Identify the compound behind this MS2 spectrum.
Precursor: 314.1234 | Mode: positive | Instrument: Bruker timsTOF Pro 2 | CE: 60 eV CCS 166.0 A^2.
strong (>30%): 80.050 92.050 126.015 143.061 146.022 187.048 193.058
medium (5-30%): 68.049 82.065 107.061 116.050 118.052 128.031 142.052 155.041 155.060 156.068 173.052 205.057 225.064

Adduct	[M+H]+
Formula	C13H14F3N5O
Smiles	c1(N2CC(OC)C(c3c[nH]nn3)C2)cccc(C(F)(F)F)n1
Name	2-[(3S,4S)-3-methoxy-4-(1H-1,2,3-triazol-4-yl)pyrrolidin-1-yl]-6-(trifluoromethyl)pyridine
